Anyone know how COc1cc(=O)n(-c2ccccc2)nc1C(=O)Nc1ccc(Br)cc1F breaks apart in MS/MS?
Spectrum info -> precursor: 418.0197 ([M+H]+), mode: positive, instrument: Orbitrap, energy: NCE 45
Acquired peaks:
Product m/z:
53.0383; 77.0382; 94.0647; 95.0487; 105.0443; 187.9503; 229.0609
Relative:
0.109; 0.175; 0.073; 0.879; 1.000; 0.085; 0.052
label:
-; C6H5+; -; -; -; C6H4BrFN+; C12H9N2O3+
